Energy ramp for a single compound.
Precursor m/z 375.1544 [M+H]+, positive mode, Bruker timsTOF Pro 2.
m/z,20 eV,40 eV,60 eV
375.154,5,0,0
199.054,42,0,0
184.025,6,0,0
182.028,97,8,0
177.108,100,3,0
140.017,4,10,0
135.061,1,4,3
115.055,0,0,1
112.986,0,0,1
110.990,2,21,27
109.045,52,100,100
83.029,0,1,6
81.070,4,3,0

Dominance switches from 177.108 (C12H14F+) to 109.045 (C7H6F+) across the collision energy range.
Annotated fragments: 182.028 C8H8NO2S+, 177.108 C12H14F+, 110.990 C5H3OS+, 109.045 C7H6F+
From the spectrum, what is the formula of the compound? C20H23FN2O2S
What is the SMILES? O=C(CCNC(=O)c1cccs1)NC(c1ccc(F)cc1)C1CCCC1
